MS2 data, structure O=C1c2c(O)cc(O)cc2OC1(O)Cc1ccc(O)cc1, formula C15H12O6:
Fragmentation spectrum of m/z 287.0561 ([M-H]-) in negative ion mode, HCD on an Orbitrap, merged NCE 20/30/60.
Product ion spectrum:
57.0342	46
65.0029	11
83.0136	12
125.0242	100
152.0114	9
177.0555	11
201.0551	12
215.0705	8
243.0651	19
255.0285	27
259.0597	93
287.0545	72
